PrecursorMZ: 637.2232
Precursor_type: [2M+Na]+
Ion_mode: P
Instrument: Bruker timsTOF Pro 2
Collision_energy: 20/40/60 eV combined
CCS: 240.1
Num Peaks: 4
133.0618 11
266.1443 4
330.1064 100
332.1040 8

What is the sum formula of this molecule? C12H19F2N3O2S. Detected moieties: sulfonamide; pyrazole. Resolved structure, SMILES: n1(C)ccc(N(C)S(=O)(=O)CC2CCCCC2(F)F)n1.
